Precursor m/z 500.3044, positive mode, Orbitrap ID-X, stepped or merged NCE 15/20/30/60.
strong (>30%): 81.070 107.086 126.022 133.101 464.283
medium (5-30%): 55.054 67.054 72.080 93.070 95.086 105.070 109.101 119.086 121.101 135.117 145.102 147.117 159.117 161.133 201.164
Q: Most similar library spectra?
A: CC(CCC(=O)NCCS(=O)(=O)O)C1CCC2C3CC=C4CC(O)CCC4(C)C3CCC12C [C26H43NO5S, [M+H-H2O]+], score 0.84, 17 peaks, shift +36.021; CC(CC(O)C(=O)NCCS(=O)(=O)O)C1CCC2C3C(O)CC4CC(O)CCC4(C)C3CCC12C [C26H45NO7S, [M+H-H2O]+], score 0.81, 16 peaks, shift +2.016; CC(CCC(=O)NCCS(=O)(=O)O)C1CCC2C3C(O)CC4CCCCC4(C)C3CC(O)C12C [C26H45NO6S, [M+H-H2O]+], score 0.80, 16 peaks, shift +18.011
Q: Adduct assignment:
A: [M+H]+
Q: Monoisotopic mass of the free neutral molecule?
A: 499.2968
Q: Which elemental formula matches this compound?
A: C26H45NO6S
Q: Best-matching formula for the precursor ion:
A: C26H46NO6S+
Q: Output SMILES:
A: CC(CCC(=O)NCCS(=O)(=O)O)C1CCC2C3C(O)CC4CC(O)CCC4(C)C3CCC12C
